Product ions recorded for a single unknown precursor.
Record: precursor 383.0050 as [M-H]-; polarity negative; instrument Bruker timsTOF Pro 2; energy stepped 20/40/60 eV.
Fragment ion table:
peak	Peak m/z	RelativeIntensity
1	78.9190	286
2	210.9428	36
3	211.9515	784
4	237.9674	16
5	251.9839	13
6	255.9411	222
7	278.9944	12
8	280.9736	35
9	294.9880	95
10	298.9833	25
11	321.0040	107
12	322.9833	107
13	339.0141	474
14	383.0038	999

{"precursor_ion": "C15H13BrFN2O4-", "formula": "C15H14BrFN2O4", "rdbe": "9", "smiles": "O=C(O)CC1CN(C(=O)c2cc3c(F)cc(Br)cc3[nH]2)CCO1"}
